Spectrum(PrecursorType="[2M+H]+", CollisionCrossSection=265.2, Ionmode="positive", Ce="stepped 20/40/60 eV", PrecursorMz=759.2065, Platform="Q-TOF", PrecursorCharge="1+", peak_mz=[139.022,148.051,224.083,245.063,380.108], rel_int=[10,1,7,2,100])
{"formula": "C20H17N3O3S", "fragments": "224.083 C13H10N3O+; 139.022 C7H7OS+", "smiles": "Cc1ccc(S(=O)(=O)c2ccc(Cn3nc4ccccn4c3=O)cc2)cc1", "name": "2-{[4-(4-methylbenzenesulfonyl)phenyl]methyl}-2H,3H-[1,2,4]triazolo[4,3-a]pyridin-3-one"}
